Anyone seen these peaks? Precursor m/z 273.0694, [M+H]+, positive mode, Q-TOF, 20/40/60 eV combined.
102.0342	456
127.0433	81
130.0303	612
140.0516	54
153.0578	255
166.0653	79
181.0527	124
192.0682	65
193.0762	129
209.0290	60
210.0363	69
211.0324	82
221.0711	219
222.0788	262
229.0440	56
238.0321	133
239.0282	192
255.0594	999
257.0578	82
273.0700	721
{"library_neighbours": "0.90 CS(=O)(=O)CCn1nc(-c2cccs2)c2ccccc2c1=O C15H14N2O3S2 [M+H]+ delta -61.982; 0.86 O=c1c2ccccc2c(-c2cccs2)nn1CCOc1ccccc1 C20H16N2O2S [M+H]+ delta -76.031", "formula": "C14H12N2O2S", "fragments": "255.0594 C14H11N2OS+; 239.0282 C13H7N2OS+; 238.0321 C14H8NOS+; 229.0440 C12H9N2OS+; 211.0324 C12H7N2S+; 130.0303 C8H4NO+", "neutral_losses": "H2O (water) to 255.0594", "groups": "alcohol; benzene ring; thiophene", "smiles": "O=c1c2ccccc2c(-c2cccs2)nn1CCO"}
